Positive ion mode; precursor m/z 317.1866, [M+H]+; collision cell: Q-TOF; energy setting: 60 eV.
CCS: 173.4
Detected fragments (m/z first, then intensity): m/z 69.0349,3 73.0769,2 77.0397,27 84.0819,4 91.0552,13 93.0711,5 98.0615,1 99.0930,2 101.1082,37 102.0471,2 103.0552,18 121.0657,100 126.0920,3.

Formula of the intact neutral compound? C18H24N2O3. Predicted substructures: amide; phenol; benzene ring. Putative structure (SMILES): Cc1ccc(CC(=O)N2CCCN(C(=O)C3CC3)CC2)cc1O. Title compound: 1-(4-cyclopropanecarbonyl-1,4-diazepan-1-yl)-2-(3-hydroxy-4-methylphenyl)ethan-1-one.
